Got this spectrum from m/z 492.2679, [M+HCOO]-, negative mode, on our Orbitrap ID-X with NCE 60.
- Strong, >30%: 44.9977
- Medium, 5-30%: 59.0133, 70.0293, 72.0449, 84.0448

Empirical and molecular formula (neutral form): C19H37N5O7
Write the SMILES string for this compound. CNC1C(O)C(OC2C(N)CC(N)C(OC3OC(CN)=CCC3N)C2O)OCC1(C)O
Annotated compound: sisomicin
